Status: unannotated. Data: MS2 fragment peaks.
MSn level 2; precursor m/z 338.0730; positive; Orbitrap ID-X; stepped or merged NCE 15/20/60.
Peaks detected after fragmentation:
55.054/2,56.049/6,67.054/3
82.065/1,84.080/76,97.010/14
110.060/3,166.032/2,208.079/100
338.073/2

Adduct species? [M+H]+. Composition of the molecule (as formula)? C15H16ClN3O2S. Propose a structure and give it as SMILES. O=C(Cc1cccs1)N1CCCC(Oc2ncc(Cl)cn2)C1.
